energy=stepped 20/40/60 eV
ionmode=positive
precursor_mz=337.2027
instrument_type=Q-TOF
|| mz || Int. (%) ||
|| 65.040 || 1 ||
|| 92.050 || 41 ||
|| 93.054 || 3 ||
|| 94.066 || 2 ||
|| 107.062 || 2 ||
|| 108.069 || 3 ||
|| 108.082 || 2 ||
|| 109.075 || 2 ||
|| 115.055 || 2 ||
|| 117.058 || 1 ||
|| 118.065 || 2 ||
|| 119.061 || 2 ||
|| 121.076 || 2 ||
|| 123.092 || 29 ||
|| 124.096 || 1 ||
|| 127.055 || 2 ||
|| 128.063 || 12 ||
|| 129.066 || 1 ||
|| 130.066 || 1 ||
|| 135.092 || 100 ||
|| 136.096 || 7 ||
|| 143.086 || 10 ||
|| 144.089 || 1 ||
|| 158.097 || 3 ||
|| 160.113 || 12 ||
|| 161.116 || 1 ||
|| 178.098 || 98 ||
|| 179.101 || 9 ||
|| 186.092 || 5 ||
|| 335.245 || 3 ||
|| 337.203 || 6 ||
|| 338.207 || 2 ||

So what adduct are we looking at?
[M+H]+
Formula:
C20H24N4O
Deduced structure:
CN(C)c1ncccc1CNC(=O)N1Cc2ccccc2C2(CC2)C1
